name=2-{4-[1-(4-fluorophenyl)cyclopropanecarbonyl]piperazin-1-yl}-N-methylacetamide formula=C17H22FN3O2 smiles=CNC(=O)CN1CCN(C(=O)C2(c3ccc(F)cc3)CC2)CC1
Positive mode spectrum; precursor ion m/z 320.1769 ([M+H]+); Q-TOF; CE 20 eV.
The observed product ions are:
99.0921[0.25]
135.0611[0.78]
140.1182[0.02]
156.1134[0.05]
163.0560[0.18]
206.0978[0.05]
261.1402[0.30]
277.1345[0.02]
320.1776[1.00]
